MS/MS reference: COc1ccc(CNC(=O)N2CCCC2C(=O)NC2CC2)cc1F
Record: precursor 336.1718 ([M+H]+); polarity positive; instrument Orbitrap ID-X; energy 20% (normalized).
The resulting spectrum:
70.0651 748 C4H8N+
139.0554 465 C8H8FO+
155.1178 999 C8H15N2O+
181.0973 37 C9H13N2O2+
251.1192 104 C13H16FN2O2+
279.1143 32 C14H16FN2O3+
